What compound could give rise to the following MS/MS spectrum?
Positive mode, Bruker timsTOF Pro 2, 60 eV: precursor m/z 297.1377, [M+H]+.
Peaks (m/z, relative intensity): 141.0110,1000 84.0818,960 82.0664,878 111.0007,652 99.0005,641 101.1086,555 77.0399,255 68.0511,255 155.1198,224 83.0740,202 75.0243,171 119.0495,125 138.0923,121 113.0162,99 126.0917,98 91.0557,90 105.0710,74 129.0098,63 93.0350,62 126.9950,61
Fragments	141.0110 C7H6ClO+, 111.0007 C6H4Cl+, 99.0005 C5H4Cl+, 84.0818 C5H10N+, 82.0664 C5H8N+
Formula	C15H21ClN2O2
Rdbe	6
Groups	amide; primary amine; benzene ring; pyrrolidine; aryl chloride
Smiles	NCC1CCN(C(=O)C(CC)Oc2ccccc2Cl)C1
